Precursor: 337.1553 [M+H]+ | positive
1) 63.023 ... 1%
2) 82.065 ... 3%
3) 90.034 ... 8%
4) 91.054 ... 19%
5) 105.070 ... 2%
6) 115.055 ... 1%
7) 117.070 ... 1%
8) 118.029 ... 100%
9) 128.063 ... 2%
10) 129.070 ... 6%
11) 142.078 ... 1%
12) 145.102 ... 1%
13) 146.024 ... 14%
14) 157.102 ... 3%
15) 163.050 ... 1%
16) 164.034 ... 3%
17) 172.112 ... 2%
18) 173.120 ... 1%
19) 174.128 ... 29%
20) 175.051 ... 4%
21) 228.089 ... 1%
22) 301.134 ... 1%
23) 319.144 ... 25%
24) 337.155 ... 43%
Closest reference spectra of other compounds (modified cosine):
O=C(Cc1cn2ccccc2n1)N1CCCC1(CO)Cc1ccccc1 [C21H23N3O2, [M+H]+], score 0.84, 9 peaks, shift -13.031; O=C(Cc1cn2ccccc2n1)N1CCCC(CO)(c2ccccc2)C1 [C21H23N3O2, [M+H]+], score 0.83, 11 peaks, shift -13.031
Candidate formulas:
C20H20N2O3 (+1.9 ppm), C14H22F2N2O5 (-4.9 ppm), C20H23ClF2 (+7.1 ppm), C17H21F5O (-9.6 ppm); 52 CHNOPSFCl formulas within 10 ppm
Which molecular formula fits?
C20H20N2O3
Which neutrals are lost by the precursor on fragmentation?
H2O (water) to 319.144
Annotated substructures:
amide; alcohol; benzene ring; pyridine; piperidine; furan
Elucidated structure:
O=C(c1nccc2occc12)N1CCCC(CO)(c2ccccc2)C1
Instrument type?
Bruker timsTOF Pro 2
Energy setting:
20/40/60 eV combined
CCS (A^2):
175.7
